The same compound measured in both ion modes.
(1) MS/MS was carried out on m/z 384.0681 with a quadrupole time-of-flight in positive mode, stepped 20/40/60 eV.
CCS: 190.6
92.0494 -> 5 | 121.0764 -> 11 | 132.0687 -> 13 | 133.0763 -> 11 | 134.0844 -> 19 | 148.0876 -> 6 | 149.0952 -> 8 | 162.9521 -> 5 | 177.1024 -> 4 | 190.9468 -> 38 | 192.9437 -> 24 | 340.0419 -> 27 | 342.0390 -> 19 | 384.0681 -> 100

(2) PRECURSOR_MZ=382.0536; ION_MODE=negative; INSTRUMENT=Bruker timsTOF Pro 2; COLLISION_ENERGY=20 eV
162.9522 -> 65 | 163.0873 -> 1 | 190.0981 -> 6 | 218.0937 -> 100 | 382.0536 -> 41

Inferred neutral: 383.0608 from 384.0681 as [M+H]+; 383.0609 from 382.0536 as [M-H]-
FORMULA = C17H16Cl2FN3O2
FRAGMENTS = from the [M-H]- precursor, 218.0937 C11H12N3O2-, 190.0981 C10H12N3O-, 162.9522 C6H2Cl2F-
SMILES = O=C(NCc1ccnc(N2CCOCC2)c1)c1cc(F)c(Cl)cc1Cl
